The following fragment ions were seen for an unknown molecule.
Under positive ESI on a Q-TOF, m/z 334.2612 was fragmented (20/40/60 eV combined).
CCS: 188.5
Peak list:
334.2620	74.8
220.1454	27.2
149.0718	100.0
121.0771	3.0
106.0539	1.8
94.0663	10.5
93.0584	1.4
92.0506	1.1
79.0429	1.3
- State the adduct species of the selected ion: [M+H]+
- List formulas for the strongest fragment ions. 220.1454 C12H18N3O+; 149.0718 C8H9N2O+; 94.0663 C6H8N+
- Determine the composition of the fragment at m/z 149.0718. C8H9N2O+
- Proposed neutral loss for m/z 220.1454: C6H14N2
- Molecular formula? C18H31N5O
- What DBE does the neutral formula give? 6
- Please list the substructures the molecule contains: amide, tertiary amine, aniline nitrogen, pyridine, piperazine
- Which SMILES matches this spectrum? CCN1CCN(CC(C)CNC(=O)c2ccc(N(C)C)nc2)CC1
